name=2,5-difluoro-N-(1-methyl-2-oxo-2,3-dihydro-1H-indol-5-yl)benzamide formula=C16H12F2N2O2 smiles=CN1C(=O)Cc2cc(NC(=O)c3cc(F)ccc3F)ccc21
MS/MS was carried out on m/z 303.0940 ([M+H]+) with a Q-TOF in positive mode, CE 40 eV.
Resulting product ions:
data = [(91.054, 0.08, "C7H7+"), (113.020, 0.11, "C6H3F2+"), (118.064, 0.06, "C8H8N+"), (136.076, 0.09), (141.015, 1.00, "C7H3F2O+"), (146.061, 0.39, "C9H8NO+"), (149.048, 0.06), (161.071, 0.10, "C9H9N2O+"), (162.079, 0.20, "C9H10N2O+"), (164.071, 0.16), (285.084, 0.11, "C16H11F2N2O+"), (303.094, 0.07, "C16H13F2N2O2+")]
